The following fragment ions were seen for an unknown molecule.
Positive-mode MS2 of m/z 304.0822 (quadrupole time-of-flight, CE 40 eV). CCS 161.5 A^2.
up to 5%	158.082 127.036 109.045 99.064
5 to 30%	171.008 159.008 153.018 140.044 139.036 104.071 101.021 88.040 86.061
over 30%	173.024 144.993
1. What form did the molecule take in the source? [M+H]+
2. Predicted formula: C13H15F2NO3S
3. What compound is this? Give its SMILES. C(CC(=O)N(C)CCC(=O)O)Sc1cc(F)ccc1F
